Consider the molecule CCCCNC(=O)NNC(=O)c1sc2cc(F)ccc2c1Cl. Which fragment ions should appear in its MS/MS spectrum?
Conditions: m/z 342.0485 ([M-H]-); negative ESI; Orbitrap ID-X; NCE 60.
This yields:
Big peaks (30-100%) at m/z 41.9980 184.9625.
Mid-size peaks (5-30%) at m/z 57.0089 151.0016.
Small peaks (0-5%) at m/z 156.0769.
